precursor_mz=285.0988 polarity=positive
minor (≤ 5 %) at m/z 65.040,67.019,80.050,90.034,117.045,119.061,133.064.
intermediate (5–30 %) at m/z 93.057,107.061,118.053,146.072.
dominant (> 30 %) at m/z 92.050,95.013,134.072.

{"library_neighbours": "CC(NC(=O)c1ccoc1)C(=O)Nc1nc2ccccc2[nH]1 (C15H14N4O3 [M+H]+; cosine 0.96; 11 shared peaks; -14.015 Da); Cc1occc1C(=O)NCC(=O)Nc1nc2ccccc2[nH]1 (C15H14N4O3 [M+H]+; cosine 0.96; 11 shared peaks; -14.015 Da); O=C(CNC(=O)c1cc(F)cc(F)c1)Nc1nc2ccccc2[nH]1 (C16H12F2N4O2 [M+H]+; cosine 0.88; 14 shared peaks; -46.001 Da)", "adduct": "[M+H]+", "formula": "C14H12N4O3", "smiles": "O=C(CNC(=O)c1ccoc1)Nc1nc2ccccc2[nH]1", "instrument": "Bruker timsTOF Pro 2", "collision_energy": "60 eV", "ccs": "166.4"}
